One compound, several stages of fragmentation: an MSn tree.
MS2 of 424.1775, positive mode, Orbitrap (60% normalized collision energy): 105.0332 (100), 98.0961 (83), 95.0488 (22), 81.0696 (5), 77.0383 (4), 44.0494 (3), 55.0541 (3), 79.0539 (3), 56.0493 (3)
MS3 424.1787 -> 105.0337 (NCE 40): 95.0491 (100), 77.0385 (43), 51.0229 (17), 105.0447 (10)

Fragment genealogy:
C22H23FN5O3+ -(C15H18FN5O2)-> C7H5O+
{"adduct": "[M+H]+", "formula": "C22H22FN5O3", "smiles": "NC(=O)c1cc(NC(=O)N2CCCCCC2c2noc(-c3ccccc3)n2)ccc1F"}
